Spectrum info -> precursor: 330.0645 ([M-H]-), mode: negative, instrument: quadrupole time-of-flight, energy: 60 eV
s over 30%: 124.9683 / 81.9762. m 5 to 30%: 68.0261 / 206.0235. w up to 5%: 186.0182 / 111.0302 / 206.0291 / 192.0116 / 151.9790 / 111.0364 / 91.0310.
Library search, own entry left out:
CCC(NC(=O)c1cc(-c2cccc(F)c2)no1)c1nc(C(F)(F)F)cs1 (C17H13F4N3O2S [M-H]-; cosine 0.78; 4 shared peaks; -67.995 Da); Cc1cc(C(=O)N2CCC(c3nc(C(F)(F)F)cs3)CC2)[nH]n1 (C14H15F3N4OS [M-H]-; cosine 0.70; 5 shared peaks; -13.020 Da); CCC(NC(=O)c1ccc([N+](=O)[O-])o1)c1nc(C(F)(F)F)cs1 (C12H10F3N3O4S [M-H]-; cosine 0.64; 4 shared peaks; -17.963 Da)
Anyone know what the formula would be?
C12H12F3N5OS
Give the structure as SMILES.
O=C(c1c[nH]nn1)N1CCCC(c2nc(C(F)(F)F)cs2)C1
